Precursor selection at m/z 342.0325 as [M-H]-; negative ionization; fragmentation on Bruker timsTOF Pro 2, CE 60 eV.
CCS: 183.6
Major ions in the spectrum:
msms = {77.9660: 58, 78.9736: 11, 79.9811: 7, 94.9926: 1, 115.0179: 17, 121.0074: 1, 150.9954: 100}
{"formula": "C13H14ClN3O4S", "smiles": "N1(C(=O)c2cc3cc(Cl)ccc3o2)CCN(S(N)(=O)=O)CC1", "name": "4-(5-chloro-1-benzofuran-2-carbonyl)piperazine-1-sulfonamide"}
